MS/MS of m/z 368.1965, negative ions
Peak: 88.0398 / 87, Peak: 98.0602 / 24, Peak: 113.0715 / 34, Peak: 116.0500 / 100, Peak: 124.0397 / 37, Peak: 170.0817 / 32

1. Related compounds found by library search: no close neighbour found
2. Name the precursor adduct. [M-H]-
3. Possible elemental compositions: C15H28N7O2P (-1.2 ppm), C16H28ClN7O (-1.7 ppm), C17H23N9O (+3.3 ppm), C21H27N3O3 (-4.0 ppm); 23 CHNOPSFCl formulas within 5 ppm
4. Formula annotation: C21H27N3O3
5. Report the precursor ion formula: C21H26N3O3-
6. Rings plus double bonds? 10
7. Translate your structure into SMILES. CC(NC(=O)C1CCC1)C(=O)N1CCOCC1Cc1c[nH]c2ccccc12
8. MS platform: Orbitrap ID-X
9. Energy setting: 60% (normalized)
